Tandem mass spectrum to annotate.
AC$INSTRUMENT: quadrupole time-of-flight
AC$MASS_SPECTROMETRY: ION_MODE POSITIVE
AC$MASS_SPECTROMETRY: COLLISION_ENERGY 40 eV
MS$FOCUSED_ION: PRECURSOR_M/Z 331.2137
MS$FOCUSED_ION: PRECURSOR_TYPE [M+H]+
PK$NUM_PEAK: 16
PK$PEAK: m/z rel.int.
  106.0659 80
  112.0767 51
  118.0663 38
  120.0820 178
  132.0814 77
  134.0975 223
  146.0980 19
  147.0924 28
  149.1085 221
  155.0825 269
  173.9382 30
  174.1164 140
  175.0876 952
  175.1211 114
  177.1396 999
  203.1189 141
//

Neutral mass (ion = [M+H]+): 331.2137 - 1.0073 = 330.2064 Da.
Against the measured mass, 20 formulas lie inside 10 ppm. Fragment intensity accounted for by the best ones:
C11H26N10S +0.5 ppm, 64%
C18H26N4O2 +2.6 ppm, 99%
C13H27ClN8 +5.2 ppm, 82%
C11H23FN10O +7.2 ppm, 69%
C13H24F2N8 -8.4 ppm, 87%
With C18H26N4O2, the peak at m/z 155.0825 becomes C7H11N2O2+; with C13H24F2N8 it stays unassigned.
With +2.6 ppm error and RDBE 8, C18H26N4O2 fits the fragments better than the alternatives.
Major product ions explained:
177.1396 C11H17N2+, loss of C7H10N2O2
175.0876 C10H11N2O+, loss of C8H16N2O
155.0825 C7H11N2O2+, loss of C11H16N2
149.1085 C9H13N2+, loss of C9H14N2O2
134.0975 C9H12N+, loss of C9H15N3O2
Annotated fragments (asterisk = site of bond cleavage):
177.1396 *N1CCCN(c2ccccc2)CC1
155.0825 *C(=O)NCC1(C)CCC(=O)N1
ID: CC1(CNC(=O)N2CCCN(c3ccccc3)CC2)CCC(=O)N1  FORMULA: C18H26N4O2
